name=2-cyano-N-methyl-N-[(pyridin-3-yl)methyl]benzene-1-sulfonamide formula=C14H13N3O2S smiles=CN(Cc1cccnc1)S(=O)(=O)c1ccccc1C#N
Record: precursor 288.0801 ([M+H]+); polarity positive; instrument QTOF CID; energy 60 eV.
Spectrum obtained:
strong (>30%): 121.0765 [C7H9N2+] 107.0609 [C6H7N2+] 93.0577 [C6H7N+] 80.0499 [C5H6N+] 79.0422 [C5H5N+]
medium (5-30%): 104.0500 [C7H6N+] 94.0652 [C6H8N+] 92.0500 [C6H6N+] 65.0389
weak (<5%): 119.0610 [C7H7N2+] 78.0340 [C5H4N+] 67.0421
CCS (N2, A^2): 159.1
